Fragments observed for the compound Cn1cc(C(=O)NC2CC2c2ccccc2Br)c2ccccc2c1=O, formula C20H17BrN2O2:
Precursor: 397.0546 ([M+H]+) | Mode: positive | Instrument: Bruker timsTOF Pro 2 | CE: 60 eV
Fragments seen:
89.039:91[C7H5+] 103.055:19[C8H7+] 115.042:7[C8H5N+] 115.055:7[C9H7+] 116.062:10[C9H8+] 117.034:7 128.050:6[C9H6N+] 129.034:2[C9H5O+] 130.066:8[C9H8N+] 131.050:56 143.037:25[C9H5NO+] 145.028:4 158.061:57[C10H8NO+] 186.055:100[C11H8NO2+]
CCS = 185.2
